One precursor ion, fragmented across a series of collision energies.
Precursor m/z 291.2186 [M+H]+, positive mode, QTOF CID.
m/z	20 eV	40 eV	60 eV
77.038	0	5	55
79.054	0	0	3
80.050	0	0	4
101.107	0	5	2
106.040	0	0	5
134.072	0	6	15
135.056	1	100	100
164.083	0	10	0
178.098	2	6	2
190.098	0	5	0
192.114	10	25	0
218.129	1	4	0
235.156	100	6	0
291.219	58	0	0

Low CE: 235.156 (C12H19N4O+) most intense. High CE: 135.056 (C7H7N2O+) most intense.
- Can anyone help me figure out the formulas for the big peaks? 235.156 C12H19N4O+; 192.114 C10H14N3O+; 135.056 C7H7N2O+; 134.072 C7H8N3+
- Identify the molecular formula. C16H26N4O
- Can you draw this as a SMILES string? CC(C)(C)N1CCCN(C(=O)c2cc(C3CC3)[nH]n2)CC1
- Assigned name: 1-tert-butyl-4-(5-cyclopropyl-1H-pyrazole-3-carbonyl)-1,4-diazepane
